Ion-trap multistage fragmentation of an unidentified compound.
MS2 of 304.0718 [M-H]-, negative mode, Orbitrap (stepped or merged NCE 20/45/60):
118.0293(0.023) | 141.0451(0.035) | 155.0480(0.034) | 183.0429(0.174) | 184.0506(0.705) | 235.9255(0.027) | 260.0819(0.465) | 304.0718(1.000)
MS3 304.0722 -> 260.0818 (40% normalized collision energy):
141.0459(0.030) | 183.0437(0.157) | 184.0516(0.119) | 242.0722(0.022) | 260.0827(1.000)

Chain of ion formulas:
C17H10N3O3- -(CO2)-> C16H10N3O-
{"formula": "C17H11N3O3", "smiles": "n1cnc2c(oc3ccccc32)c1Nc1cccc(C(=O)O)c1"}
